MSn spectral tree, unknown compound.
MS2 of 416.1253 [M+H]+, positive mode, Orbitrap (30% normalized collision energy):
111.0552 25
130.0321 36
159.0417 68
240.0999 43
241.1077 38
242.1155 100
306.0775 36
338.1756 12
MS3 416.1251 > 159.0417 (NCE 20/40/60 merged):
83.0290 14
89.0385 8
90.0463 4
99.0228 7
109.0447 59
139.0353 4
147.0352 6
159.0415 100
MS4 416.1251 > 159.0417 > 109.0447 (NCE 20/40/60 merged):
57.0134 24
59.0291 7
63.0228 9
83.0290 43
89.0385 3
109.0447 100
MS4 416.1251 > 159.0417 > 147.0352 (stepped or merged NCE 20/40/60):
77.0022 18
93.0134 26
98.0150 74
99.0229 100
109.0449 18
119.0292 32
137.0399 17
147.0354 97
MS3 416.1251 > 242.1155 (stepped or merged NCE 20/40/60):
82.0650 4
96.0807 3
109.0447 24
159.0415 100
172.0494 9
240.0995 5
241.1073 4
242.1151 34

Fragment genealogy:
C18H21F3N3O3S+ -(C10H15N3O3S)-> C8H6F3+ -(CF2)-> C7H6F+
Question: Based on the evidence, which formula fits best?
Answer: C18H20F3N3O3S
Question: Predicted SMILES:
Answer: c1(C(F)(F)F)cccc(CS(=O)(=O)N2CCC(COc3ccc(C)nn3)C2)c1
